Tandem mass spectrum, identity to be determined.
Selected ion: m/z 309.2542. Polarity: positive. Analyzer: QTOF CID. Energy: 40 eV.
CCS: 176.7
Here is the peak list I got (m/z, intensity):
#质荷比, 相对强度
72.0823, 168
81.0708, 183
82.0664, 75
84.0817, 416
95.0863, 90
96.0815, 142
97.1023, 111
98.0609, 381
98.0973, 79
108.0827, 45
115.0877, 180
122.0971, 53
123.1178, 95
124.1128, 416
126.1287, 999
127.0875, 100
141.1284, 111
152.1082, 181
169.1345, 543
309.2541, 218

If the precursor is [M+H]+, then M = 309.2542 - 1.0073 = 308.2469 Da.
Within 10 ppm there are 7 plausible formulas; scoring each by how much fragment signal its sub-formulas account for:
C11H32N8S -0.5 ppm, 37%
C18H32N2O2 +1.8 ppm, 95%
C11H29FN8O +6.8 ppm, 44%
C16H31F3N2 +9.7 ppm, 37%
C13H30F2N6 -10.0 ppm, 37%
With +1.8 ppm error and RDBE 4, C18H32N2O2 fits the fragments better than the alternatives.
Fragments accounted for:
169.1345 C9H17N2O+, loss of C9H16O
152.1082 C9H14NO+, loss of C9H19NO
126.1287 C8H16N+, loss of C10H17NO2
124.1128 C8H14N+, loss of C10H19NO2
115.0877 C5H11N2O+, loss of C13H22O
98.0609 C5H8NO+, loss of C13H25NO
84.0817 C5H10N+, loss of C13H23NO2
81.0708 C6H9+, loss of C12H24N2O2
72.0823 C4H10N+, loss of C14H23NO2
Observed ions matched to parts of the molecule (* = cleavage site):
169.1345 *NC(=O)N(CC1CC1)C1CCC1
152.1082 *C(=O)N(CC1CC1)C1CCC1
126.1287 *N(CC1CC1)C1CCC1
124.1128 *N(CC1CC1)C1CCC1
The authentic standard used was 3-cyclobutyl-3-(cyclopropylmethyl)-1-[2-methyl-2-(oxan-4-yl)propyl]urea, C18H32N2O2, SMILES C1CC1CN(C(=O)NCC(C)(C)C1CCOCC1)C1CCC1.
